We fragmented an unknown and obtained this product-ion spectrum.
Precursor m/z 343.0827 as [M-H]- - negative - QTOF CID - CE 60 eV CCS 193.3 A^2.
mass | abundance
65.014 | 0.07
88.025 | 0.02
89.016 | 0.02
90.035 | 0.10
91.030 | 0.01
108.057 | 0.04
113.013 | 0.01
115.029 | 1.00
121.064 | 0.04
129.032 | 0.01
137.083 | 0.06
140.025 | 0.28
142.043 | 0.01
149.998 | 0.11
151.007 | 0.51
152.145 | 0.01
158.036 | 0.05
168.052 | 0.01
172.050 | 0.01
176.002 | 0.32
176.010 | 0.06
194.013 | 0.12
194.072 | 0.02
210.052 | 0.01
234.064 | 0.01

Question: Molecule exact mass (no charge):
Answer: 344.0901
Question: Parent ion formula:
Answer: C14H12ClN8O-
Question: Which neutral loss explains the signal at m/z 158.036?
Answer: C6H8ClN5
Question: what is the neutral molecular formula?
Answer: C14H13ClN8O
Question: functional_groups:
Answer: amide; benzene ring; aryl chloride
Question: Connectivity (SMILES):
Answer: c1cc(C(=O)NCc2nc(C3CC3)n[nH]2)c(Cl)cc1-n1cnnn1
